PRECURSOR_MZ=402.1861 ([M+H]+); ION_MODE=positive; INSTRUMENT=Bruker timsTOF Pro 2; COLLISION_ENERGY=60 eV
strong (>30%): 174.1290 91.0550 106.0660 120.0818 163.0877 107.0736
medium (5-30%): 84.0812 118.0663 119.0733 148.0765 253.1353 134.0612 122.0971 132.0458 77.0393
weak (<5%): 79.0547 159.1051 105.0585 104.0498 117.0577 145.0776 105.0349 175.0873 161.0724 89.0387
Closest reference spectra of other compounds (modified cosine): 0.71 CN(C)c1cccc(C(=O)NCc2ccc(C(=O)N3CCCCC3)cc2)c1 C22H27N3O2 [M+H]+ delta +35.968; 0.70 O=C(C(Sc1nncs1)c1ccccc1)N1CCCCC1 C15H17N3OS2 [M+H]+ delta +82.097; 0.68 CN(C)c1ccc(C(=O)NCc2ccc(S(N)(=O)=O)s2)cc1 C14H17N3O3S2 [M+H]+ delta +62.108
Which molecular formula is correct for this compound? C21H27N3O3S
Assign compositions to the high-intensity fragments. 163.0877 C9H11N2O+; 120.0818 C8H10N+; 119.0733 C8H9N+; 118.0663 C8H8N+; 107.0736 C7H9N+; 106.0660 C7H8N+; 91.0550 C7H7+; 84.0812 C5H10N+
Which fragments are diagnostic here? 91.0550 = benzyl/tropylium, 84.0812 = tetrahydropyridinium (piperidine type)
Moieties: amide, aniline nitrogen, sulfonamide, benzene ring, piperidine
Predicted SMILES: C1CCCCN1S(=O)(=O)c1ccc(CNC(=O)c2cccc(N(C)C)c2)cc1
Best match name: 3-(dimethylamino)-N-{[4-(piperidine-1-sulfonyl)phenyl]methyl}benzamide
